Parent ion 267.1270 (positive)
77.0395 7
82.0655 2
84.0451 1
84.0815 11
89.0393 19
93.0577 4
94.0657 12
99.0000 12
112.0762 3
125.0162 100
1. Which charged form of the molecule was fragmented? [M+H]+
2. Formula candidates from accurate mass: C11H20ClFN2O2 (0.0 ppm), C12H24ClO2P (-2.0 ppm), C14H19ClN2O (+4.3 ppm), C12H15FN4O2 (+6.8 ppm), C17H15FN2 (-8.3 ppm); 17 CHNOPSFCl formulas within 10 ppm
3. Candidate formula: C14H19ClN2O
4. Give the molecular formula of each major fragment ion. 125.0162 C7H6Cl+; 112.0762 C6H10NO+; 94.0657 C6H8N+; 93.0577 C6H7N+; 89.0393 C7H5+; 84.0815 C5H10N+; 77.0395 C6H5+
5. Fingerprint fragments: 125.0162 = chlorobenzyl, 84.0815 = tetrahydropyridinium (piperidine type), 77.0395 = phenyl
6. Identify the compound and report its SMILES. CN(Cc1ccccc1Cl)C(=O)C1CCNCC1
7. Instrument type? Bruker timsTOF Pro 2
8. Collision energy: 60 eV
